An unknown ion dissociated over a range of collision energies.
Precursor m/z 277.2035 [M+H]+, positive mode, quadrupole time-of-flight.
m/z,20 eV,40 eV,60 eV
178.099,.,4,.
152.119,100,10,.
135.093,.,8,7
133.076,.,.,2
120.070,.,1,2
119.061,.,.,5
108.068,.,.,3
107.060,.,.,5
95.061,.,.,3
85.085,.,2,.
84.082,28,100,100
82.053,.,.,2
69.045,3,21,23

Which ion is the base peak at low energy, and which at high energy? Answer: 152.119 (C8H14N3+) and 84.082 (C5H10N+), respectively.
What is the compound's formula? C15H24N4O. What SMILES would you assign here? O=C(NC1CCCCC1)N1CCCCC1c1ncc[nH]1.
